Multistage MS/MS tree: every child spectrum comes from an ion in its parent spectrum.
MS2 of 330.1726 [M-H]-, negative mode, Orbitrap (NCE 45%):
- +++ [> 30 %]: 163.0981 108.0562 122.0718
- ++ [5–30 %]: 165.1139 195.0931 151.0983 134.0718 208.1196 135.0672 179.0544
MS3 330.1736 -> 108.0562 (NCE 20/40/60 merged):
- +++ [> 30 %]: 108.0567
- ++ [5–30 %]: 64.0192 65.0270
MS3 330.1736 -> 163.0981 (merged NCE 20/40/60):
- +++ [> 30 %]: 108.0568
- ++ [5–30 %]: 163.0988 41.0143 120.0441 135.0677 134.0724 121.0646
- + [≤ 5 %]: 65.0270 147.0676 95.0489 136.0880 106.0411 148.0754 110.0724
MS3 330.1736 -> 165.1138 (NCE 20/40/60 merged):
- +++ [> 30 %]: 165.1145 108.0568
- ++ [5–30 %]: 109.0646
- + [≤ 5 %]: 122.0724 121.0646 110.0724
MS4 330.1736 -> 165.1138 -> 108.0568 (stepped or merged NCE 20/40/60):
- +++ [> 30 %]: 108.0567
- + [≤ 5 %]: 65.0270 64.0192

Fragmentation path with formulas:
C17H21FN5O- -(C12H15FN2O)-> C5H6N3-
C17H21FN5O- -(C9H10FNO)-> C8H11N4-
C17H21FN5O- -(C9H8FNO)-> C8H13N4- -(C3H7N)-> C5H6N3-
{"formula": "C17H22FN5O", "smiles": "Cc1nc(C2CCN(CC(=O)NCc3ccc(C)c(F)c3)C2)n[nH]1"}
